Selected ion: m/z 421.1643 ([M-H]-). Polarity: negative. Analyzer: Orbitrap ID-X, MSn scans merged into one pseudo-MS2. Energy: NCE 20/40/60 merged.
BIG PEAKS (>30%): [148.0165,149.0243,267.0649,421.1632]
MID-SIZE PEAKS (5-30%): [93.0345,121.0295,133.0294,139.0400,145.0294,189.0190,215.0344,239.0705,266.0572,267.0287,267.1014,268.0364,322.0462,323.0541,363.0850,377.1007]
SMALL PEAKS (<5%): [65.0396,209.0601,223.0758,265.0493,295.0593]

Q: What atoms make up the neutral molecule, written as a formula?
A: C25H26O6
Q: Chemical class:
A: Isoflavans
Q: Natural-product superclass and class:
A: Shikimates and Phenylpropanoids > Isoflavonoids > Isoflavones
Q: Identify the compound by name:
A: 6,8-Diprenylorobol
Q: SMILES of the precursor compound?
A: CC(C)=CCc1c(O)c(CC=C(C)C)c2occ(-c3ccc(O)c(O)c3)c(=O)c2c1O
